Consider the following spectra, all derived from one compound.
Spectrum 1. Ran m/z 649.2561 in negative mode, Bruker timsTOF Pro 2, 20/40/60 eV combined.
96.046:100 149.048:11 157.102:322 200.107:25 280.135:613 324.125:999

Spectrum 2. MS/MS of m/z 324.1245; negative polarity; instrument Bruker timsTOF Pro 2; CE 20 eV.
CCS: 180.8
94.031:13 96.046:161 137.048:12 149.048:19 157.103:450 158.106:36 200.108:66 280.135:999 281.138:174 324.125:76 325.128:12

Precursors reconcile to 325.1317 from 649.2561 as [2M-H]-; 325.1318 from 324.1245 as [M-H]-.
Formula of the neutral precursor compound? C19H19NO4. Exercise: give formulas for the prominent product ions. from the [M-H]- precursor, 280.135 C18H18NO2-, 200.108 C13H14NO-, 157.103 C12H13-, 96.046 C5H6NO-. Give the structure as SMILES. O=C(O)c1ccc(CNC(=O)C2CC23CCCc2ccccc23)o1.
